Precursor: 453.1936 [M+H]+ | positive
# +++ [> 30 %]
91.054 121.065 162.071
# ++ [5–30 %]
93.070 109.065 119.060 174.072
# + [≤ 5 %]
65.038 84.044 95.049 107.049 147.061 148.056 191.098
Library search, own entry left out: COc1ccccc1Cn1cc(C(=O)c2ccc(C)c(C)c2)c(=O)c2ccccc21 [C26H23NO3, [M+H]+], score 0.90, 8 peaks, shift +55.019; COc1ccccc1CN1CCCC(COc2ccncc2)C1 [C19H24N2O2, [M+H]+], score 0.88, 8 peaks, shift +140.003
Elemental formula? C24H25FN4O4
Which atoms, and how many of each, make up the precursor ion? C24H26FN4O4+
Assigned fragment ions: 162.071 C10H9FN+; 121.065 C8H9O+; 91.054 C7H7+
Write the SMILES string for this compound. COc1ccccc1CN1C(=O)NC(CCC(=O)NCCc2c[nH]c3ccc(F)cc23)C1=O
Instrument: Orbitrap ID-X
Collision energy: NCE 60%
